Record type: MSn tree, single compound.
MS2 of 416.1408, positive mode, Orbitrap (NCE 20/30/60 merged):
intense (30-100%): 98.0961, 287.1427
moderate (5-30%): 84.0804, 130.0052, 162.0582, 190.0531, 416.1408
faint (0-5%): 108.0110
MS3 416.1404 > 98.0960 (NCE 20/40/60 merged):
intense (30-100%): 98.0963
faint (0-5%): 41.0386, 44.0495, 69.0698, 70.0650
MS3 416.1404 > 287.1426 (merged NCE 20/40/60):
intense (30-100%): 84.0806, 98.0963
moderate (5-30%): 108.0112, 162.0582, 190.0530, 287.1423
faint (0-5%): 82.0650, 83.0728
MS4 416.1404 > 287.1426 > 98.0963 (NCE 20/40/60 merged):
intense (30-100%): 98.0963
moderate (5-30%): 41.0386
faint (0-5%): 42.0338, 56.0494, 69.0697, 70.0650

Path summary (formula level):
C18H27ClN3O4S+ -(C12H15ClN2O4S)-> C6H12N+
C18H27ClN3O4S+ -(C5H4ClNO)-> C13H23N2O3S+ -(C7H11NO3S)-> C6H12N+
Q: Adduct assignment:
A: [M+H]+
Q: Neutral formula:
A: C18H26ClN3O4S
Q: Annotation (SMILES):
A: CS(=O)(=O)N1CCC(C(=O)N2CCC(COc3ccncc3Cl)CC2)CC1
